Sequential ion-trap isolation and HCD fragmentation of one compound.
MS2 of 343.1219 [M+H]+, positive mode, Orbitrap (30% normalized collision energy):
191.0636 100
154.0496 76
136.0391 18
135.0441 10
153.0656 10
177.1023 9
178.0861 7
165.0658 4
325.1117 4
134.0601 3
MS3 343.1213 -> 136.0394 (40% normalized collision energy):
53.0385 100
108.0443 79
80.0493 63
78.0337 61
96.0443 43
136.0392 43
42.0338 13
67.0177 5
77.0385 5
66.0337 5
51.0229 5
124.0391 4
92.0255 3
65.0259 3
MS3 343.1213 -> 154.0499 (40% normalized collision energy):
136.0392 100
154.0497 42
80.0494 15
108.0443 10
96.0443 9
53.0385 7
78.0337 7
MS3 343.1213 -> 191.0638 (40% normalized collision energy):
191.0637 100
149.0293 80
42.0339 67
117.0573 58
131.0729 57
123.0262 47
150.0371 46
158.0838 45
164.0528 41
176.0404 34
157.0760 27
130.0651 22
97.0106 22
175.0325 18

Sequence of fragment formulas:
C17H19N4O2S+ -(C10H13N3S)-> C7H6NO2+
C17H19N4O2S+ -(C7H8N2O2)-> C10H11N2S+
Q: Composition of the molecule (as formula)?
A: C17H18N4O2S
Q: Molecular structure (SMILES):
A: Cn1cc(-c2ccc(CCNC(=O)c3cccn(C)c3=O)s2)cn1
Q: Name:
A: 1-methyl-N-{2-[5-(1-methyl-1H-pyrazol-4-yl)thiophen-2-yl]ethyl}-2-oxo-1,2-dihydropyridine-3-carboxamide
